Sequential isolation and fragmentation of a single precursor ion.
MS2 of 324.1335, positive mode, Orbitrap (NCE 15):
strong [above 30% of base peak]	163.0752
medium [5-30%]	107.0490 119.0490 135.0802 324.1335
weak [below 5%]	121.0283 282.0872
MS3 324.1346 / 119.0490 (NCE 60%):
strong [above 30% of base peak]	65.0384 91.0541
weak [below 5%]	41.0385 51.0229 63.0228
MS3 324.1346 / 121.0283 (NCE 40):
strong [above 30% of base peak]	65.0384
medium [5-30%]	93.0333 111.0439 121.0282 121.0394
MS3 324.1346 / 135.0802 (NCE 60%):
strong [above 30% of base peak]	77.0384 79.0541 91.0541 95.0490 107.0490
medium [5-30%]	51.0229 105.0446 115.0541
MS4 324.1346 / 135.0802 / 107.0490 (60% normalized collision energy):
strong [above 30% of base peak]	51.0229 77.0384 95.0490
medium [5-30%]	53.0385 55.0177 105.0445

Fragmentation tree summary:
C18H18N3O3+, minus C10H11N3O2 gives C8H7O+
C18H18N3O3+, minus C11H13N3O gives C7H5O2+
C18H18N3O3+, minus C9H7N3O2 gives C9H11O+, minus C2H4 gives C7H7O+
What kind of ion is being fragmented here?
[M+H]+
Assigned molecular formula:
C18H17N3O3
Proposed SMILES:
CCCOc1ccccc1C(=O)Nc1nonc1-c1ccccc1
